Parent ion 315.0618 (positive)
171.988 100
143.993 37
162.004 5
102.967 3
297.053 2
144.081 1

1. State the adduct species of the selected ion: [M+H]+
2. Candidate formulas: C16H14N2OS2 (-0.7 ppm), C9H11F4N4O2P (-3.3 ppm), C11H14F4N2S2 (+3.4 ppm); 41 CHNOPSFCl formulas within 5 ppm
3. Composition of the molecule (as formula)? C16H14N2OS2
4. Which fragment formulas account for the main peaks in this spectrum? 171.988 C6H6NOS2+, 143.993 C5H6NS2+
5. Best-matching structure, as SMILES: Cc1csc(SCC(=O)Nc2ccc3ccccc3c2)n1
6. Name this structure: 2-[(4-methyl-1,3-thiazol-2-yl)sulfanyl]-N-(2-naphthyl)acetamide
7. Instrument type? Orbitrap ID-X
8. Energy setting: NCE 30
